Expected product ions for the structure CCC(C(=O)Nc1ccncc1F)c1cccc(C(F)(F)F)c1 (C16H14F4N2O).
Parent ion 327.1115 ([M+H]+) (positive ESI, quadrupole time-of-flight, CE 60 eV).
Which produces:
S, above 30% of base peak: 113.051 [C5H6FN2+], 159.042 [C8H6F3+]. M, 5-30%: 96.025 [C5H3FN+], 109.045 [C7H6F+]. W, below 5%: 86.041, 93.045 [C5H5N2+].
Collision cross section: 175.8
